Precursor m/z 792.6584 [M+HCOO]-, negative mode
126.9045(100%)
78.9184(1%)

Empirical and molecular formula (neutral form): C14H8I4O4
Hallmark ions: 126.9045 = iodide
Ring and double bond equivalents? 9
Class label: Diphenylethers
What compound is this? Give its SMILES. O=C(O)Cc1cc(I)c(Oc2cc(I)c(O)c(I)c2)c(I)c1
Proper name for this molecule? Tetrac
MS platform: Orbitrap ID-X
Which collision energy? NCE 60
